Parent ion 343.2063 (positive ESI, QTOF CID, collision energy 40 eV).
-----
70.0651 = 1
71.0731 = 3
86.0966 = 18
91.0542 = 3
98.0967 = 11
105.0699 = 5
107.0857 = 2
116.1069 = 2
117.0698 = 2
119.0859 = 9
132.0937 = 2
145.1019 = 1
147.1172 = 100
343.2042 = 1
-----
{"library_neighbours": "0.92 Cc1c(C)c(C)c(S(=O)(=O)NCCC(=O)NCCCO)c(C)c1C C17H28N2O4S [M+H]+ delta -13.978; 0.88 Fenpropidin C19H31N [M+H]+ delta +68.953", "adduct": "[M+H]+", "neutral_mass": "342.1977", "candidate_formulas": "C22H27FO2 (-1.4 ppm), C15H27FN6S (-3.4 ppm), C17H30N2O3S (+3.8 ppm), C16H33Cl2FN2 (-4.3 ppm), C17H33ClF2S (+9.0 ppm); 34 CHNOPSFCl formulas within 10 ppm", "formula": "C17H30N2O3S", "precursor_ion": "C17H31N2O3S+", "fragments": "147.1172 C11H15+; 98.0967 C6H12N+; 86.0966 C5H12N+", "groups": "alcohol, tertiary amine, sulfonamide, benzene ring", "smiles": "c1(C)c(C)c(C)c(S(=O)(=O)NCC(C)(O)CN(C)C)c(C)c1C"}
